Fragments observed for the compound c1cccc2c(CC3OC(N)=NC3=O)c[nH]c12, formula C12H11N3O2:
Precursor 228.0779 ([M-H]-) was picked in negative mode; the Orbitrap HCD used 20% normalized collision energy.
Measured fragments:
HIGH (>30%)	41.998 [CNO-],185.072 [C11H9N2O-],228.077 [C12H10N3O2-]
MID (5-30%)	41.014 [CHN2-],99.020 [C3H3N2O2-],142.066 [C10H8N-],158.061 [C10H8NO-]
LOW (<5%)	116.050 [C8H6N-],186.056 [C11H8NO2-],200.082 [C11H10N3O-]
